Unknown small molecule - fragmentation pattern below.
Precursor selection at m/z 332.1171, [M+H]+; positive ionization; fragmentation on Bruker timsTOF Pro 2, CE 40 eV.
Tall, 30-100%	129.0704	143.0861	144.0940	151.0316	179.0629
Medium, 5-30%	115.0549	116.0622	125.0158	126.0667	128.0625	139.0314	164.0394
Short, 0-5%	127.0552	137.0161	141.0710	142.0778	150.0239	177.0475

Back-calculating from [M+H]+, 332.1171 - 1.0073 yields a neutral mass of 331.1098 Da.
formula_candidates=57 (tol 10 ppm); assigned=C17H18ClN3O2; error=+3.2 ppm; rdbe=10
Top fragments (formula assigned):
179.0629 C11H12Cl+, loss of C6H7N3O2
151.0316 C9H8Cl+, loss of C8H11N3O2
144.0940 C11H12+, loss of C6H7ClN3O2
143.0861 C11H11+, loss of C6H8ClN3O2
129.0704 C10H9+, loss of C7H10ClN3O2
The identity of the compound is CC1CC(C(=O)Nc2nccn(C)c2=O)(c2cccc(Cl)c2)C1, formula C17H18ClN3O2.
